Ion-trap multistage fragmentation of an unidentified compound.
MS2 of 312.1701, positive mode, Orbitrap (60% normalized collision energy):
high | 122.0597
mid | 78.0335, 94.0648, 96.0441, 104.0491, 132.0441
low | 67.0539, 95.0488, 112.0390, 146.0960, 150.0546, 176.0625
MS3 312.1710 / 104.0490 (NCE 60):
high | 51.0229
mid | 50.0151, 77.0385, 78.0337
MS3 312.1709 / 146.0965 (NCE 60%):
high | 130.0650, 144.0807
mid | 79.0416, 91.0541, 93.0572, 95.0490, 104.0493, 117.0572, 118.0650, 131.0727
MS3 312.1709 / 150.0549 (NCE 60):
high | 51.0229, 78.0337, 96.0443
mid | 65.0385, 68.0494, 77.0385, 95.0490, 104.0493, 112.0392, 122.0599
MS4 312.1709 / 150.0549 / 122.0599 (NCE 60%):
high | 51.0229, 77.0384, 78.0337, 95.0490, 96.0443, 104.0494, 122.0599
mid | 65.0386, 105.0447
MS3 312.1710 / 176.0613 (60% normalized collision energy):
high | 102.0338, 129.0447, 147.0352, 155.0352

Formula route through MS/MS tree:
C18H22N3O2+, minus C11H16N2O2 gives C7H6N+
C18H22N3O2+, minus C8H10N2O2 gives C10H12N+
C18H22N3O2+, minus C10H14N2 gives C8H8NO2+, minus CO gives C7H8NO+
1. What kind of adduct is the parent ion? [M+H]+
2. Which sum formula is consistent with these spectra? C18H21N3O2
3. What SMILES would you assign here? CCOc1cccnc1C(=O)N1CCC(Cc2ccncc2)C1
